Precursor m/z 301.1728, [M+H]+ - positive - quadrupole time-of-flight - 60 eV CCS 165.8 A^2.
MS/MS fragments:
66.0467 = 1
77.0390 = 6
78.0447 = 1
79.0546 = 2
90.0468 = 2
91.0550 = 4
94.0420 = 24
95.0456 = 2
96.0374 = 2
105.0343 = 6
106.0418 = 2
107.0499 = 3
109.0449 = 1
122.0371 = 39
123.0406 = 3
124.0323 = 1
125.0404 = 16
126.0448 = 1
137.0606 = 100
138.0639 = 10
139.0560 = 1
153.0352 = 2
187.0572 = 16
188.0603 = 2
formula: C15H22F2N2O2
smiles: O(C)c1ccc(CN2CCCC2CNC)cc1OC(F)F
